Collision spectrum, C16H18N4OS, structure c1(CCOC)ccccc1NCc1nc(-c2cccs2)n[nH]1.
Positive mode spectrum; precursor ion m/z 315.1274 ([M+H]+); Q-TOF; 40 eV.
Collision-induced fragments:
large	110.006 119.073 132.081 152.028
medium	106.065 117.058 118.065 164.028
Ion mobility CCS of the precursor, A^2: 175.6
